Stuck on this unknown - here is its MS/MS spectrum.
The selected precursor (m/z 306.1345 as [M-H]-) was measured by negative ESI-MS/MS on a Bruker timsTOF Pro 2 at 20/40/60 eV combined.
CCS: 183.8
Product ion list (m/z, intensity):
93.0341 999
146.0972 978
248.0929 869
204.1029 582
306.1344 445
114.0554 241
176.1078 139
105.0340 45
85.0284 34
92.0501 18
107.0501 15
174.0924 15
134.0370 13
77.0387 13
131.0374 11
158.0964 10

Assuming [M-H]-, what neutral mass results? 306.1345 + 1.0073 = 307.1418 Da.
Mass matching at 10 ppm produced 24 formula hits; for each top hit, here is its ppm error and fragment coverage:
C16H21NO5 -0.6 ppm, 100%
C10H22N5O4P +2.7 ppm, 100%
C9H18FN7O4 +4.4 ppm, 100%
C17H17N5O -5.0 ppm, 100%
C12H17N7O3 +8.1 ppm, 100%
Candidates C16H21NO5 and C17H17N5O share identical fragment coverage; final call C16H21NO5 (-0.6 ppm, RDBE 7).
Which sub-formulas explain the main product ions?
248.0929 C13H14NO4-, loss of C3H6O
204.1029 C12H14NO2-, loss of C4H6O3
176.1078 C11H14NO-, loss of C5H6O4
146.0972 C10H12N-, loss of C6H8O5
114.0554 C5H8NO2-, loss of C11H12O3
105.0340 C7H5O-, loss of C9H15NO4
93.0341 C6H5O-, loss of C10H15NO4
85.0284 C4H5O2-, loss of C12H15NO3
Structural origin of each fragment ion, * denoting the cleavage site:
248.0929 *C(Oc1ccccc1)C(=O)N1CC(C)(C(=O)O)C1
204.1029 *C(Oc1ccccc1)C(=O)N1CC(*)(C)C1
114.0554 *N1CC(C)(C(=O)O)C1
105.0340 *C(*)Oc1ccccc1
Solution: 1-(3-hydroxy-3-methyl-2-phenoxybutanoyl)-3-methylazetidine-3-carboxylic acid (C16H21NO5), SMILES CC1(C(=O)O)CN(C(=O)C(Oc2ccccc2)C(C)(C)O)C1.
